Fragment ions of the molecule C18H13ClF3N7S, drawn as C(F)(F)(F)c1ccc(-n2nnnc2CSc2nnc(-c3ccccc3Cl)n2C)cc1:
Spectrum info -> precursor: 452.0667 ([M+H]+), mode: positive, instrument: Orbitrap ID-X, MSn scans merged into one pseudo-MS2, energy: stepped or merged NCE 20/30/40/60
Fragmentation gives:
mz,intensity,formula
145.0261,100,C7H4F3+
199.0479,62,
226.0202,56,C9H9ClN3S+
138.0106,50,
167.0372,25,
165.0215,23,
75.0229,20,C6H3+
130.0401,19,C7H4N3+
120.0445,14,
113.0398,12,
172.0370,12,
102.0339,11,
51.0230,10,
150.0106,9,
74.0059,9,
123.0354,8,
